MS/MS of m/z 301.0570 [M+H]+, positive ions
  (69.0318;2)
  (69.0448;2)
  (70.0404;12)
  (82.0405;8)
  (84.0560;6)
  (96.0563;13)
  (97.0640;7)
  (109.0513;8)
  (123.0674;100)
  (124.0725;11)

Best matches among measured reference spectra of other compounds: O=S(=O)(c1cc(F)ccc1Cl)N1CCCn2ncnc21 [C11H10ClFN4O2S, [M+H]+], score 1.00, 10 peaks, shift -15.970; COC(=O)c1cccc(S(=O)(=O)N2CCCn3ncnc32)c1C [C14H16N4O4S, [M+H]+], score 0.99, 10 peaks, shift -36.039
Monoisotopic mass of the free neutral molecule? 300.0493
Formulas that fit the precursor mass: C11H10F2N4O2S (+1.6 ppm), C10H9FN4O6 (-3.0 ppm), C12H12O9 (+5.3 ppm); 61 CHNOPSFCl formulas within 10 ppm
MolecularFormula: C11H10F2N4O2S
Identify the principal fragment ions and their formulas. 109.0513 C4H5N4+, 82.0405 C3H4N3+, 70.0404 C2H4N3+
Identify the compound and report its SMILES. O=S(=O)(c1cccc(F)c1F)N1CCCn2ncnc21
Substance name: 4-(2,3-difluorobenzenesulfonyl)-4H,5H,6H,7H-[1,2,4]triazolo[1,5-a]pyrimidine
Instrument: Bruker timsTOF Pro 2
Energy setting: 60 eV
CCS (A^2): 154.2
